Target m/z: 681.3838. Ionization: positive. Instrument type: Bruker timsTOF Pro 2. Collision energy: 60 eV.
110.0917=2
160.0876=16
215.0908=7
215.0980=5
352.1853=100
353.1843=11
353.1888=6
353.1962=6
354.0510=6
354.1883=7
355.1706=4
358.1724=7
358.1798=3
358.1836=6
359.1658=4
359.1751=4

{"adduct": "[2M+Na]+", "formula": "C16H23N7O", "precursor_ion": "C32H46N14NaO2+", "groups": "urea, pyridine", "smiles": "C(=O)(Nc1ccc(N(C)C)nc1)NC1CCCn2nc(CC)nc21"}
